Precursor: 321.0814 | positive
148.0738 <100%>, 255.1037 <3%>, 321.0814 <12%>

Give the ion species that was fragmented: [M+H]+
If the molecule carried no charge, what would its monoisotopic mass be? 320.0743
Possible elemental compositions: C10H18F2O7S (0.0 ppm), C14H13FN4O2S (-0.6 ppm), C12H7F3N8 (-1.4 ppm), C15H19Cl2FO2 (-1.5 ppm); 40 CHNOPSFCl formulas within 5 ppm
Anyone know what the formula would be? C14H13FN4O2S
Note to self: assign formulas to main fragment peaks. 148.0738 C7H8N4+
Identify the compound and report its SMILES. Cc1nc2c(NS(=O)(=O)c3ccc(F)c(C)c3)cccn2n1
Substance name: 4-FLUORO-3-METHYL-N-{2-METHYL-[1,2,4]TRIAZOLO[1,5-A]PYRIDIN-8-YL}BENZENE-1-SULFONAMIDE
Instrument: Orbitrap ID-X
Which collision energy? 30% (normalized)
